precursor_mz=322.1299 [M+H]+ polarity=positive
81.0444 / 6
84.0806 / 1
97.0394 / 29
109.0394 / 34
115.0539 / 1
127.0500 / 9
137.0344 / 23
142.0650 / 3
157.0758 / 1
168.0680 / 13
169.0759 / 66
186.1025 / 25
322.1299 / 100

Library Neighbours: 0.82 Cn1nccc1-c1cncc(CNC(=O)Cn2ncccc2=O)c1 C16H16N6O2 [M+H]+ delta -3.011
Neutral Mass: 321.1226
Formula: C17H15N5O2
Smiles: O=C(Cn1ncccc1=O)NCc1cccnc1-c1cccnc1
Instrument: Orbitrap ID-X
Collision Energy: stepped or merged NCE 20/30/45/60
